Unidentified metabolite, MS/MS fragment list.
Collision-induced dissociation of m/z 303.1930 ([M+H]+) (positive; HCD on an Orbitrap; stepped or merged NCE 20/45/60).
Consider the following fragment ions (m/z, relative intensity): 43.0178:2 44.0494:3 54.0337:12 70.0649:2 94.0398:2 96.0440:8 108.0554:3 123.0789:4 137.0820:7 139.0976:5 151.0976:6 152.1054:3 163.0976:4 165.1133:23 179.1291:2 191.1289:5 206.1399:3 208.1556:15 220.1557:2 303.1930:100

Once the [M+H]+ adduct is accounted for, M = 303.1930 - 1.0073 = 302.1857 Da.
8 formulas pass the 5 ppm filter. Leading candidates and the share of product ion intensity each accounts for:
C7H24ClFN10 -0.2 ppm, 45%
C15H22N6O +0.7 ppm, 100%
C15H30N2S2 +2.3 ppm, 15%
C12H23FN6O2 -3.1 ppm, 87%
C13H27N4O2P -4.8 ppm, 74%
Highest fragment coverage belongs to C15H22N6O, which deviates by +0.7 ppm and has RDBE 8.
Here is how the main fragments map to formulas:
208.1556 C10H18N5+, loss of C5H5NO
165.1133 C8H13N4+, loss of C7H10N2O
137.0820 C6H9N4+, loss of C9H14N2O
96.0440 C5H6NO+, loss of C10H17N5
54.0337 C3H4N+, loss of C12H19N5O
Correct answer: CCNc1nccc(N2CCN(Cc3cnoc3C)CC2)n1 with formula C15H22N6O
